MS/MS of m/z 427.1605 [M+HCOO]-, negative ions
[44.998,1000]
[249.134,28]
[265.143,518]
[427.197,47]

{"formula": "C19H26O8", "fragments": "265.143 C15H21O4-; 44.998 CHO2-", "class": "Sesquiterpenoids", "smiles": "OC1C2OC3C=C(C)C(OC(C)=O)CC3(COC(C)=O)C(C)(C1O)C21CO1", "instrument": "Orbitrap ID-X", "collision_energy": "NCE 30%"}
